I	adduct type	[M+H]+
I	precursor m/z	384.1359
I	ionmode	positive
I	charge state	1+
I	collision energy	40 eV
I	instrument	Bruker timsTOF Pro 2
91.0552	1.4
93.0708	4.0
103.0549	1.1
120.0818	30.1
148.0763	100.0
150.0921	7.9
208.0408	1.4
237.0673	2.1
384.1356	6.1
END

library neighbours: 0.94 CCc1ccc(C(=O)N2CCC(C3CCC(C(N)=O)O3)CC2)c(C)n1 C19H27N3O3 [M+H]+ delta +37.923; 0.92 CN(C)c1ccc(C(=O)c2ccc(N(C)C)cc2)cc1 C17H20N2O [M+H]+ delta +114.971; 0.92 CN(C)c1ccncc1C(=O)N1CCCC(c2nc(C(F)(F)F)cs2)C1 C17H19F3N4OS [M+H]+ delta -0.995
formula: C18H20F3N3OS
smiles: CCc1ccc(C(=O)N2CCCC(c3nc(C(F)(F)F)cs3)C2)c(C)n1
